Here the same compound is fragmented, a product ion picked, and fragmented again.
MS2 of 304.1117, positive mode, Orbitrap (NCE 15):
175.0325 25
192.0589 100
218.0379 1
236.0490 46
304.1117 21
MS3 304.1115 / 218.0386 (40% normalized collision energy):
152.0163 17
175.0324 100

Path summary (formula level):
C15H18N3O2S+, minus C5H10O gives C10H8N3OS+
Q: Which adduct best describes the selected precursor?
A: [M+H]+
Q: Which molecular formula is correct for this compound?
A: C15H17N3O2S
Q: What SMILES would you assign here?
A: O=C(NCc1nccnc1-c1ccsc1)OC1CCCC1
